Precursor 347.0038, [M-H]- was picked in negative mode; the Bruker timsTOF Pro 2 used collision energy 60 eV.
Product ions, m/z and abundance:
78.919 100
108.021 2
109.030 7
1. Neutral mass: 348.0110
2. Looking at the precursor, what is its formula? C15H12BrN2O3-
3. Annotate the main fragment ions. 109.030 C6H5O2-; 78.919 Br-
4. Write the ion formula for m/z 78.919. Br-
5. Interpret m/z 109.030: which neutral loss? C9H7BrN2O
6. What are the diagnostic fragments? 78.919 = bromide
7. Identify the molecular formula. C15H13BrN2O3
8. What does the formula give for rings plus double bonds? 10
9. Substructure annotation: amide; benzene ring; pyridine; aryl bromide
10. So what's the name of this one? 3-bromo-N-[(2,3-dihydro-1,4-benzodioxin-2-yl)methyl]pyridine-4-carboxamide
11. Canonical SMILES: O=C(NCC1COc2ccccc2O1)c1ccncc1Br
